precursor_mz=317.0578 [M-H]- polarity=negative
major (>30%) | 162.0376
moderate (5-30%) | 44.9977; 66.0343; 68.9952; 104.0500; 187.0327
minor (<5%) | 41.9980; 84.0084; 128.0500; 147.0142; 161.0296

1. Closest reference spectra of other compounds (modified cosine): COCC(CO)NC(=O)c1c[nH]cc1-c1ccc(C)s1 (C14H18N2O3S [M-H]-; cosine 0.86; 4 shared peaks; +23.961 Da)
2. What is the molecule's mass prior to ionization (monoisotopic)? 318.0650
3. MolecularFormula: C13H13F3N2O2S
4. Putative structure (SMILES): Cc1ccc(-c2c[nH]cc2C(=O)NCC(O)C(F)(F)F)s1
5. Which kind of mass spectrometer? Orbitrap ID-X
6. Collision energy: NCE 60%
